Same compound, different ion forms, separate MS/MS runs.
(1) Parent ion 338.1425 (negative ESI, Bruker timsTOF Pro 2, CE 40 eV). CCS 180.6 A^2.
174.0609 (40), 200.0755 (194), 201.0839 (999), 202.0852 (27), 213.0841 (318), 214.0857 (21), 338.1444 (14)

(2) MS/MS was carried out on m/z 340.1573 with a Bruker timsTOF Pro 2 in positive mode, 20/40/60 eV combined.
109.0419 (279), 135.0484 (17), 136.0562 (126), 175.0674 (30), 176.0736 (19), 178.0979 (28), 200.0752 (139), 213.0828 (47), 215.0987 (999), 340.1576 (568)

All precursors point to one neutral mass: 339.1498 from 338.1425 as [M-H]-, 339.1500 from 340.1573 as [M+H]+.
Chemical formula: C18H18FN5O. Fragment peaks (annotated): from the [M-H]- precursor, 213.0841 C13H10FN2-, 201.0839 C12H10FN2-, 200.0755 C12H9FN2-, 174.0609 C10H7FN2-. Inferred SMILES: Cn1cnc(C(=O)N2CCCC2c2nc(-c3ccccc3F)c[nH]2)c1.
